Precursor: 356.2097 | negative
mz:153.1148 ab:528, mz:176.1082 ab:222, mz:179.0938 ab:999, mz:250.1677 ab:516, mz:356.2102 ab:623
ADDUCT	[M-H]-
FORMULA	C19H27N5O2
PRECURSOR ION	C19H26N5O2-
FRAGMENTS	250.1677 C12H20N5O-; 179.0938 C8H11N4O-; 153.1148 C7H13N4-
GROUPS	urea, benzene ring
SMILES	CC1(C)CN(C(=O)NCc2n[nH]c(C(C)(C)C)n2)Cc2ccccc2O1
NAME	N-[(5-tert-butyl-1H-1,2,4-triazol-3-yl)methyl]-2,2-dimethyl-2,3,4,5-tetrahydro-1,4-benzoxazepine-4-carboxamide
INSTRUMENT	Bruker timsTOF Pro 2
COLLISION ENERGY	20 eV
CCS	194.0
